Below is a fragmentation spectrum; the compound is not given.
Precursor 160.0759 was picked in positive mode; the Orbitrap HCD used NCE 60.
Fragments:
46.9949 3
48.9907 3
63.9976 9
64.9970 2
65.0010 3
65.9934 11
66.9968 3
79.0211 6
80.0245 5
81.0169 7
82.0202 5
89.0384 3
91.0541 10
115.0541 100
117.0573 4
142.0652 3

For [M+H]+ the neutral molecule weighs 160.0759 - 1.0073 = 159.0686.
Formula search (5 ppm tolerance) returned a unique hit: C10H9NO [+1.3 ppm; RDBE 7].
Here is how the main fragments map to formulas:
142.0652 C10H8N+, loss of water (H2O)
117.0573 C8H7N+, loss of C2H3O
115.0541 C9H7+, loss of CH3NO
91.0541 C7H7+, loss of C3H3NO; benzyl/tropylium
Chemical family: Benzenoids > Indanes > Indanones
Everything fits Drinidene, C10H9NO, SMILES NC=C1Cc2ccccc2C1=O.
